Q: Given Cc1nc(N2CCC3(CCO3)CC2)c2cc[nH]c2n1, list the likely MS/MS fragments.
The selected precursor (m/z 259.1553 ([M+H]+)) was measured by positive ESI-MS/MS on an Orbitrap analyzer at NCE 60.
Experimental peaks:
m/z 161.0822,100[C8H9N4+] 132.0557,39[C7H6N3+] 229.1451,33[C13H17N4+] 231.1243,23[C12H15N4O+] 120.0557,14[C6H6N3+] 93.0447,12 200.1184,11[C12H14N3+] 159.0918,10.
